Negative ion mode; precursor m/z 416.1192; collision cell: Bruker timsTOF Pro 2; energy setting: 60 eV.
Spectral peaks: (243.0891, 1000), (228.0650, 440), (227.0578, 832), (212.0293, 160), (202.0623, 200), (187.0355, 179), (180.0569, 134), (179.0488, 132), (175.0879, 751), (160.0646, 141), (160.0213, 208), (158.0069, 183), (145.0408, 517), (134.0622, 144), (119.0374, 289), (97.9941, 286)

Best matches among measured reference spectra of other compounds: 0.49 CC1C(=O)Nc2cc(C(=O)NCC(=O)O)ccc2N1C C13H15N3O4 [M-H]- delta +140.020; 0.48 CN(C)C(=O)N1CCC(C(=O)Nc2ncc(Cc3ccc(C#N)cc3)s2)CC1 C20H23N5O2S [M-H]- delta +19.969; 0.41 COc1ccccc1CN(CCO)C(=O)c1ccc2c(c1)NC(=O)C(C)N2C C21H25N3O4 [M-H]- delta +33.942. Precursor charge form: [M-H]-. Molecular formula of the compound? C22H19N5O2S. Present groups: amide, nitrile, benzene ring, pyridine, thiazole. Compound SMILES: Cc1noc2nc(C(C)C)cc(C(=O)Nc3ncc(Cc4ccc(C#N)cc4)s3)c12.
